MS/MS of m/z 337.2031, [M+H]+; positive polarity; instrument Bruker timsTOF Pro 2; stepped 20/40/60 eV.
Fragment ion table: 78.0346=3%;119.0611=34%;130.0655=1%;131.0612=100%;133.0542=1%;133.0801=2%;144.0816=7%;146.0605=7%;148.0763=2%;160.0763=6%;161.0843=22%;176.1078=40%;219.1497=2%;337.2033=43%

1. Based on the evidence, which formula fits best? C20H24N4O
2. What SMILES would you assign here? COc1ccccc1NC1CCN(Cc2cnc3ccccn23)CC1
3. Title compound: 1-({imidazo[1,2-a]pyridin-3-yl}methyl)-N-(2-methoxyphenyl)piperidin-4-amine
